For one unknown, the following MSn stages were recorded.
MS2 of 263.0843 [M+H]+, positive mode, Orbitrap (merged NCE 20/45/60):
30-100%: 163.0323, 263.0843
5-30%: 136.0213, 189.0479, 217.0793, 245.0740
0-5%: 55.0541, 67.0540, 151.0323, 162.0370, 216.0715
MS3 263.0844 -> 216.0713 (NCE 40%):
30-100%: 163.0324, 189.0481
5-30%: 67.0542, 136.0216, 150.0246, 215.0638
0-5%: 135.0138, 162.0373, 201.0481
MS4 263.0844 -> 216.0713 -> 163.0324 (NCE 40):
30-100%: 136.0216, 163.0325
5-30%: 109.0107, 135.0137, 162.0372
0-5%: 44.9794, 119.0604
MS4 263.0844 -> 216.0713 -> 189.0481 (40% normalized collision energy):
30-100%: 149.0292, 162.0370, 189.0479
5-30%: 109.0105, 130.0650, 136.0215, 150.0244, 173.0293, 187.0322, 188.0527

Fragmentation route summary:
C13H15N2O2S+ -(CH3O2)-> C12H12N2S+ -(C4H5)-> C8H7N2S+
C13H15N2O2S+ -(CH3O2)-> C12H12N2S+ -(C2H3)-> C10H9N2S+
{"formula": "C13H14N2O2S", "smiles": "O=C(O)C1CCN(c2nc3ccccc3s2)CC1"}
